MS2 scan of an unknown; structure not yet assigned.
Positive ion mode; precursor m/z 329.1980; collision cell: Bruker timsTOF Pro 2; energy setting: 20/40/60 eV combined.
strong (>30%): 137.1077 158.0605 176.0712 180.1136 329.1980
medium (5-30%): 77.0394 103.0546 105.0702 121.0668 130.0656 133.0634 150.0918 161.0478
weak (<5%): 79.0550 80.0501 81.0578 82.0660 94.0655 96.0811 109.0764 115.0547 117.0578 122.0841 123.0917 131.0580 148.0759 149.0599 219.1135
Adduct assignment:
[M+H]+
Exact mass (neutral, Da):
328.1899
Proposed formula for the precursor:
C18H25N4O2+
Give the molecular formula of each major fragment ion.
180.1136 C9H14N3O+; 176.0712 C10H10NO2+; 137.1077 C8H13N2+
What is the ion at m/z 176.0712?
C10H10NO2+
Seeing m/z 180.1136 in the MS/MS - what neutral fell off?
C9H11NO
Hallmark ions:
77.0394 = phenyl
What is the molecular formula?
C18H24N4O2
Hydrogen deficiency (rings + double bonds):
9
Groups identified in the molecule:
phenol; urea; benzene ring; pyrazole
In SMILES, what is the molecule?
Cc1nn(C)c(C)c1CCNC(=O)N1CCc2ccc(O)cc2C1
